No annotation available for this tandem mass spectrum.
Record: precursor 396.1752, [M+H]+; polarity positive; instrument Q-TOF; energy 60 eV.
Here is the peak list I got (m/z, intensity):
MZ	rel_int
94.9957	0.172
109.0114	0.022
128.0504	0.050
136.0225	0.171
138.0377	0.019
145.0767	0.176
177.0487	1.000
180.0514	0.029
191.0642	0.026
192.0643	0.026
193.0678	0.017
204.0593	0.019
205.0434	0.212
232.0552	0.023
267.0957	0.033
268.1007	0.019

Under [M+H]+, neutral M equals 396.1752 - 1.0073 = 395.1679 Da.
Formula: C22H25N3O2S, +3.0 ppm, RDBE 12 (one of 99 candidates at 10 ppm).
Going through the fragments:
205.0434 C10H9N2OS+, loss of C12H17NO
177.0487 C9H9N2S+, loss of C13H17NO2
128.0504 C9H6N+, loss of C13H20N2O2S
Substructure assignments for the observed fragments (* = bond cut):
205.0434 *C(=O)c1sc2nc(C)nc(C)c2c1C
177.0487 *c1sc2nc(C)nc(C)c2c1C
Spectrum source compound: Cc1nc(C)c2c(C)c(C(=O)N3CC(c4ccccc4)OCC3(C)C)sc2n1, C22H25N3O2S.
